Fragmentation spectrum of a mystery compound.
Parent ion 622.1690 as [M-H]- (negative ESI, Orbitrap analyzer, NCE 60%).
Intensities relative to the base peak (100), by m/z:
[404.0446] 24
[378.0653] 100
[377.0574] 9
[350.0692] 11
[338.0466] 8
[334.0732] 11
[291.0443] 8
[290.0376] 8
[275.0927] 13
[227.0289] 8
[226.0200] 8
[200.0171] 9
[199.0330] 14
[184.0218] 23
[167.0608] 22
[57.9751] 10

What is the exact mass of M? 623.1762
Elemental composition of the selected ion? C29H26F2N7O5S-
State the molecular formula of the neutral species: C29H27F2N7O5S
Note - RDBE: 19
Into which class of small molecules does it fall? Benzenoids > Benzene and substituted derivatives > N-phenylureas
Functional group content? methoxy, tertiary amine, urea, benzene ring, thiophene, pyrimidine, aryl fluoride
Name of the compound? Relugolix
Identify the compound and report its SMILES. O(C)c1ccc(-n2c(=O)c3c(CN(C)C)c(-c4ccc(NC(=O)NOC)cc4)sc3n(Cc3c(F)cccc3F)c2=O)nn1
